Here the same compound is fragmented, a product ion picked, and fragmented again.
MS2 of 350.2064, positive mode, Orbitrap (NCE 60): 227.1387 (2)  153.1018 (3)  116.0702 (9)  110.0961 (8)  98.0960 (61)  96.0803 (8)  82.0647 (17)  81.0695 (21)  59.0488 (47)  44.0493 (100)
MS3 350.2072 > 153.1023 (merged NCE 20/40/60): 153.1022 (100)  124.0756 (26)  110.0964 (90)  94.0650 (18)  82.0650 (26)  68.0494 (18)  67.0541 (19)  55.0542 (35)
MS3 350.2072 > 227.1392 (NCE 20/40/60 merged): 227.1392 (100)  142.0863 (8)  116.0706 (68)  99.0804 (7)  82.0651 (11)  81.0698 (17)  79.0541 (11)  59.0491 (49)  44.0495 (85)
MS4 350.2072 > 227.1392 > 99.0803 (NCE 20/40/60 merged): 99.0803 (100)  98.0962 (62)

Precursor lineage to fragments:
C18H28N3O4+ -(C10H15NO3)-> C8H13N2O+
C18H28N3O4+ -(C7H9NO)-> C11H19N2O3+
Q: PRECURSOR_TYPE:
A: [M+H]+
Q: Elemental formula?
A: C18H27N3O4
Q: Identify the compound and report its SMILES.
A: CCOCC(=O)NCC1CCN(C(=O)Nc2ccccc2OC)CC1
